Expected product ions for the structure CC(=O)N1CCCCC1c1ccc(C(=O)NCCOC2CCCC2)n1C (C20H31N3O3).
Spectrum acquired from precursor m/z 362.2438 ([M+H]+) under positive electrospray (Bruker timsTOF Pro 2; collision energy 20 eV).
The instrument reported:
84.080 : 16 C5H10N+
126.092 : 100 C7H12NO+
151.085 : 8 C8H11N2O+
169.098 : 4 C8H13N2O2+
169.101 : 7
170.103 : 3
237.160 : 20 C13H21N2O2+
Collision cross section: 194.6
